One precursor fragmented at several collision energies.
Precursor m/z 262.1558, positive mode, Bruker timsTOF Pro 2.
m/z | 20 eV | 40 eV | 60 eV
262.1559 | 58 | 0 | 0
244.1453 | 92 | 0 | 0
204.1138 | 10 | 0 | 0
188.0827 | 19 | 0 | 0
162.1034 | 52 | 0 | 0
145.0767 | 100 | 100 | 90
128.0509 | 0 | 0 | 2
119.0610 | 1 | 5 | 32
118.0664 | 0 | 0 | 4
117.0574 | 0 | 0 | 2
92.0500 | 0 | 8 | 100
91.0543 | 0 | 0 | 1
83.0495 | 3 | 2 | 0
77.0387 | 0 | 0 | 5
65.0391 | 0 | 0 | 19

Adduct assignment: [M+H]+. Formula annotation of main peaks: 244.1453 C14H18N3O+; 188.0827 C10H10N3O+; 162.1034 C9H12N3+; 145.0767 C9H9N2+; 119.0610 C7H7N2+; 65.0391 C5H5+. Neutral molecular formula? C14H19N3O2. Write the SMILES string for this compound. CC(NC(=O)CC(C)(C)O)c1nc2ccccc2[nH]1. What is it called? N-[(1S)-1-(1H-1,3-benzodiazol-2-yl)ethyl]-3-hydroxy-3-methylbutanamide.
